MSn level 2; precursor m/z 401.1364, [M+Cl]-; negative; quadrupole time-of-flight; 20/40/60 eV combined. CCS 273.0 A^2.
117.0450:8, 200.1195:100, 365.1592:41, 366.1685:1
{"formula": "C18H21F3N4O", "fragments": "365.1592 C18H20F3N4O-, 200.1195 C12H14N3-, 117.0450 C7H5N2-", "smiles": "O=C(NC1CC(C(F)(F)F)C1)N1CCCCC1c1nc2ccccc2[nH]1"}
